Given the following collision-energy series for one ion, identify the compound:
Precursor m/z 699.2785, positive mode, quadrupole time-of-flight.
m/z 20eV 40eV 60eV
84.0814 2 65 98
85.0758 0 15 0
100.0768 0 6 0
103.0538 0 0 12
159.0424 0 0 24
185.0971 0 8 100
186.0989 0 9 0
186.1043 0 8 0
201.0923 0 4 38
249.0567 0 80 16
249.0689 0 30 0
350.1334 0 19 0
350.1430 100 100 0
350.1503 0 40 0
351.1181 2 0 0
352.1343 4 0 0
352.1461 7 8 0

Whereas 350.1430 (C18H24NO4S+) is the most intense fragment under gentle conditions, 185.0971 (C13H13O+) prevails under harsh ones.
Question: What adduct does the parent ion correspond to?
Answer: [2M+H]+
Question: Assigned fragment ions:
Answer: 350.1430 C18H24NO4S+; 185.0971 C13H13O+; 84.0814 C5H10N+
Question: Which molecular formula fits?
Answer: C18H23NO4S
Question: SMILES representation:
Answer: CCCOc1ccc2cc(S(=O)(=O)NCC3CCCO3)ccc2c1
